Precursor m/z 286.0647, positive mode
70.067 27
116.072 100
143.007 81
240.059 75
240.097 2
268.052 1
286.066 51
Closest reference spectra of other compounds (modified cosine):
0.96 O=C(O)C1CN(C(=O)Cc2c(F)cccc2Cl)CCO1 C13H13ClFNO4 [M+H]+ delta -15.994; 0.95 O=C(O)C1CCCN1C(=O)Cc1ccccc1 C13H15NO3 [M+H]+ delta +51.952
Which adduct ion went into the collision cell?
[M+H]+
Which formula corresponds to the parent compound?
C13H13ClFNO3
For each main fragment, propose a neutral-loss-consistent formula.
240.059 C12H12ClFNO+, 143.007 C7H5ClF+, 116.072 C5H10NO2+
Structure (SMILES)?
O=C(O)C1CCCN1C(=O)Cc1ccc(F)cc1Cl
Which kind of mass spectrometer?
Bruker timsTOF Pro 2
CE:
20 eV
CCS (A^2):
158.2
